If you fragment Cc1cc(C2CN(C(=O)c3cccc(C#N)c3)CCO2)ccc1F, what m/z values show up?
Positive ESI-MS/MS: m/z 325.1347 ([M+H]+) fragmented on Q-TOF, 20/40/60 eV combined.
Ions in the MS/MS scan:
mz,intensity,formula
130.0305,100,
102.0345,60,
174.0556,46,C10H8NO2+
325.1354,23,C19H18FN2O2+
178.1035,7,C11H13FN+
164.0872,4,C10H11FN+
146.0532,4,C10H7F+
195.1062,4,C11H14FNO+
CCS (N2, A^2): 183.1
